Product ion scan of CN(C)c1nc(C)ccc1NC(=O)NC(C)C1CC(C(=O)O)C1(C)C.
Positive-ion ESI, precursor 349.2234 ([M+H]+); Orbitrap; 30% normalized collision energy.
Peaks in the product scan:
strong (>30%): 178.098 152.118
weak (<5%): 349.223 137.095 109.101
